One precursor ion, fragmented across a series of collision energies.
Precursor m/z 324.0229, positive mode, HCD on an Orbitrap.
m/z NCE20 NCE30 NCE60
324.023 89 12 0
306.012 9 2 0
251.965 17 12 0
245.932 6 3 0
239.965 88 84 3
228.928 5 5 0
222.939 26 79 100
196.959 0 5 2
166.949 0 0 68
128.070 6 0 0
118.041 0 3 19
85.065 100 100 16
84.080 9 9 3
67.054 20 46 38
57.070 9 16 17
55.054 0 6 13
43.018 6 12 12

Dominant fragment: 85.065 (C5H9O+) at low energy, 222.939 (C9H4BrO2+) at high energy.
ADDUCT	[M+H]+
FRAGMENTS	251.965 C10H7BrNO2+; 239.965 C9H7BrNO2+; 222.939 C9H4BrO2+; 166.949 C7H4Br+; 118.041 C8H6O+; 85.065 C5H9O+; 67.054 C5H7+; 57.070 C4H9+
FORMULA	C14H14BrNO3
SMILES	O=C(NCC1CCCO1)c1cc2cc(Br)ccc2o1
